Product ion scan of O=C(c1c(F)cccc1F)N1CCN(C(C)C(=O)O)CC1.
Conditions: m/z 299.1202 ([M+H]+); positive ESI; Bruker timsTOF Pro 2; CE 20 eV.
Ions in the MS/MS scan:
faint (below 5%): 113.108 [C6H13N2+]. moderate (5-30%): 256.078 [C12H12F2NO3+],141.015 [C7H3F2O+],210.073 [C11H10F2NO+],184.057 [C9H8F2NO+]. intense (above 30% of base peak): 299.121 [C14H17F2N2O3+],253.115 [C13H15F2N2O+].
Collision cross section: 167.3
